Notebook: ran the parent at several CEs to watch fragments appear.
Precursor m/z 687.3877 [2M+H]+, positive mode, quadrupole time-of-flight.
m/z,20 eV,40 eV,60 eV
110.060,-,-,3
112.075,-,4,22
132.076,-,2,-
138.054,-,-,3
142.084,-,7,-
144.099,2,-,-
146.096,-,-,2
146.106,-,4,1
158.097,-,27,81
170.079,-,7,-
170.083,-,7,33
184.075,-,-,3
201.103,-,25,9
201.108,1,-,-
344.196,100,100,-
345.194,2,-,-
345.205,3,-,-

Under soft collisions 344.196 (C19H26N3O3+) leads; under hard collisions 158.097 (C11H12N+) leads.
{"fragments": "344.196 C19H26N3O3+; 201.103 C12H13N2O+; 170.083 C8H12NO3+; 158.097 C11H12N+; 112.075 C6H10NO+", "formula": "C19H25N3O3", "smiles": "COC(=O)C1CCN(C(=O)NCCc2c[nH]c3c(C)cccc23)CC1", "name": "methyl 1-{[2-(7-methyl-1H-indol-3-yl)ethyl]carbamoyl}piperidine-4-carboxylate"}
